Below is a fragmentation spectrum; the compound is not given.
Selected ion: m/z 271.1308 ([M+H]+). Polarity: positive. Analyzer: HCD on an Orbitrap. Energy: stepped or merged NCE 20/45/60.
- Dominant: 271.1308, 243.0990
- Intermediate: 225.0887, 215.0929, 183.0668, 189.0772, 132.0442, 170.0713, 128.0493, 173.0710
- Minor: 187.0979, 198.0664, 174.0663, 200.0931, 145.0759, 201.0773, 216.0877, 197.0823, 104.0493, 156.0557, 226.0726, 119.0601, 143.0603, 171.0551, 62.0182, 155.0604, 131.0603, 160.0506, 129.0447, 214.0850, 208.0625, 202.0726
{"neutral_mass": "270.1229", "precursor_ion": "C13H15N6O+", "neutral_losses": "C2H4 (ethylene) to 243.0990", "formula": "C13H14N6O", "name": "voxtalisib", "smiles": "CCn1c(=O)c(-c2ccn[nH]2)cc2c(C)nc(N)nc21"}
